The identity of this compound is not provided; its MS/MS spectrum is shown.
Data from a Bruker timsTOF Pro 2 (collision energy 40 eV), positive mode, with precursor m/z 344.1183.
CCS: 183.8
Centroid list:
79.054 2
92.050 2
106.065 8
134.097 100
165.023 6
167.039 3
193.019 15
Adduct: [M+H]+
Neutral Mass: 343.1103
Precursor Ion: C16H18N5O2S+
Fragments: 193.019 C7H5N4OS+, 134.097 C9H12N+, 106.065 C7H8N+
Formula: C16H17N5O2S
Rdbe: 11
Groups: ester, pyridine, thiazole
Smiles: n1c(C)cccc1CCCOC(=O)c1sc(-c2nnc[nH]2)nc1C
